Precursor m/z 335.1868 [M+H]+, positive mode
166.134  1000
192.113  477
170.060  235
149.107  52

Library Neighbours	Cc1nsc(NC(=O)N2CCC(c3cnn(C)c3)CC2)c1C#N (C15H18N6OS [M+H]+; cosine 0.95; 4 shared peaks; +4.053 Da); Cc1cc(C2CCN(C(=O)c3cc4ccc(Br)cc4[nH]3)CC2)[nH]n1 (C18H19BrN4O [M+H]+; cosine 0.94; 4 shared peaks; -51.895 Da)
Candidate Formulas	C12H24ClFN8 (-0.4 ppm), C20H22N4O (+0.5 ppm), C17H23FN4O2 (-2.9 ppm), C19H27ClN2O (-5.0 ppm); 17 CHNOPSFCl formulas within 5 ppm
Formula	C20H22N4O
Fragments	192.113 C10H14N3O+, 170.060 C11H8NO+, 166.134 C9H16N3+
Smiles	O=C(c1ccc(-c2ccccc2)[nH]1)N1CCC(Cc2ncc[nH]2)CC1
Instrument	Orbitrap ID-X
Collision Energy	NCE 30%
